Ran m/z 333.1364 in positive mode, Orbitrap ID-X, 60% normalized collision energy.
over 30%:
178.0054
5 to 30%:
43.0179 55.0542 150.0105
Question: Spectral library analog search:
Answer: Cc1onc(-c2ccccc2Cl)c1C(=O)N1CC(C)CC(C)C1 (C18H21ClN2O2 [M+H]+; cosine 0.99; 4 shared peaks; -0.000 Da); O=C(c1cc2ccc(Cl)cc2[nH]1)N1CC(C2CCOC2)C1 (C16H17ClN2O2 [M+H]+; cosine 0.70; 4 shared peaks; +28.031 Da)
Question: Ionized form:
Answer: [M+H]+
Question: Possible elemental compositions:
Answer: C18H21ClN2O2 (-0.1 ppm), C11H21ClN8S (-2.2 ppm), C13H24ClF3N2S (-2.9 ppm); 29 CHNOPSFCl formulas within 5 ppm
Question: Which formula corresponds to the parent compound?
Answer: C18H21ClN2O2
Question: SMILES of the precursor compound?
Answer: Cc1onc(-c2ccccc2Cl)c1C(=O)N1C(C)CCCC1C
